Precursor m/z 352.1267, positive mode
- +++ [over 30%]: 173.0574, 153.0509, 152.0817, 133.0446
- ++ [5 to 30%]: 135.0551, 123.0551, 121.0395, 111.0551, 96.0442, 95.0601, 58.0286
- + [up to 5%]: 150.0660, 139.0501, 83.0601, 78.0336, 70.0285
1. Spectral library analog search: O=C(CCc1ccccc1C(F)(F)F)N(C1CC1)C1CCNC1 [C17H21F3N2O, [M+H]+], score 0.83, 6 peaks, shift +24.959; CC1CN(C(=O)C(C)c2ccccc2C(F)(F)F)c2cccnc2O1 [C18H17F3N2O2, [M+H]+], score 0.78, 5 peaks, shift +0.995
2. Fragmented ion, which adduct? [M+H]+
3. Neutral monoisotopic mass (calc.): 351.1195
4. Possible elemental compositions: C17H16F3N3O2 (-0.1 ppm), C11H24ClF2N3O3S (-0.2 ppm), C12H22FN5O2S2 (-1.3 ppm), C14H20ClF6N (+1.6 ppm), C14H17N5O6 (+4.4 ppm); 42 CHNOPSFCl formulas within 5 ppm
5. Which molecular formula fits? C17H16F3N3O2
6. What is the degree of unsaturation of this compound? 10
7. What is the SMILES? CNC(=O)c1ccc(NC(=O)C(C)c2ccc(C(F)(F)F)cc2)nc1
8. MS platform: Orbitrap ID-X
9. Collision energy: NCE 60
